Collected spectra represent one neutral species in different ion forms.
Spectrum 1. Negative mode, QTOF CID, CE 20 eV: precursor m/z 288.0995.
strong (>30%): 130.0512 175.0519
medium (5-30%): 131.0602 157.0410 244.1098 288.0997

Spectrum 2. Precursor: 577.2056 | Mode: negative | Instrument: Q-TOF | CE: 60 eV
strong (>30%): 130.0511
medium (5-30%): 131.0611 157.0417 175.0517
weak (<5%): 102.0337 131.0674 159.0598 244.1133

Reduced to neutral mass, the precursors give 289.1068 from 288.0995 as [M-H]-; 289.1064 from 577.2056 as [2M-H]-.
Q: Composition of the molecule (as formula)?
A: C14H15N3O4
Q: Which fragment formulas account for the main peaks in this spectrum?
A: from the [M-H]- precursor, 244.1098 C13H14N3O2-; 157.0410 C9H5N2O-; 131.0602 C8H7N2-; 130.0512 C5H8NO3-
Q: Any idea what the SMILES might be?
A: O=C(Cc1cnn2ccccc12)N1CCOCC1C(=O)O
